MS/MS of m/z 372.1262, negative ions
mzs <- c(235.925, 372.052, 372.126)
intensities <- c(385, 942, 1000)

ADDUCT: [M+Cl]-
FORMULA: C17H24ClN3O2
PRECURSOR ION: C17H24Cl2N3O2-
INSTRUMENT: Orbitrap ID-X
COLLISION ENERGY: 15% (normalized)
